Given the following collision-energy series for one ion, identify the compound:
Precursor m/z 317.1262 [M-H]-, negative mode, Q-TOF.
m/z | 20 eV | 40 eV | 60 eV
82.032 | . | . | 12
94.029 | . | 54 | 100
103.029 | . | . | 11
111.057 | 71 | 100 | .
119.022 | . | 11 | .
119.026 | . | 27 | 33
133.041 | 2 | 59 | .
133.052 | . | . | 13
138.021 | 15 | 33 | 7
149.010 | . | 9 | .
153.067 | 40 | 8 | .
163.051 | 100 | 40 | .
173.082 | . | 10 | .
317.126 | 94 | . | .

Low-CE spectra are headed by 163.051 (C8H7N2O2-); high-CE spectra are headed by 94.029 (C5H4NO-).
Q: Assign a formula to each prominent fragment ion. 163.051 C8H7N2O2-; 153.067 C7H9N2O2-; 133.041 C7H5N2O-; 119.026 C6H3N2O-; 111.057 C5H7N2O-; 103.029 C6H3N2-; 94.029 C5H4NO-; 82.032 C4H4NO-
What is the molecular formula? C15H18N4O4
Compound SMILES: CC(C)c1nnc(C2CN(C(=O)c3ncccc3O)CCO2)o1
